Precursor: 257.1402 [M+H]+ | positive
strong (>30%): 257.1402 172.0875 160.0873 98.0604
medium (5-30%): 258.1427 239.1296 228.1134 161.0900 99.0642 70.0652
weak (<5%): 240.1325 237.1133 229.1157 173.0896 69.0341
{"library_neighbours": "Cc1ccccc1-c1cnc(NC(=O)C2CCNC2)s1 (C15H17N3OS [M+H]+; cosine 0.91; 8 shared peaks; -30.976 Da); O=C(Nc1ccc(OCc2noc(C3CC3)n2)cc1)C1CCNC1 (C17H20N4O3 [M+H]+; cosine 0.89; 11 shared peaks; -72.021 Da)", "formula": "C14H16N4O", "fragments": "239.1296 C14H15N4+; 228.1134 C13H14N3O+; 172.0875 C10H10N3+; 160.0873 C9H10N3+; 98.0604 C5H8NO+", "rdbe": "9", "groups": "amide; secondary amine; benzene ring; pyrrolidine; pyrazole", "smiles": "O=C(Nc1cccc(-c2cc[nH]n2)c1)C1CCNC1", "instrument": "Bruker timsTOF Pro 2", "collision_energy": "20 eV", "ccs": "166.4"}
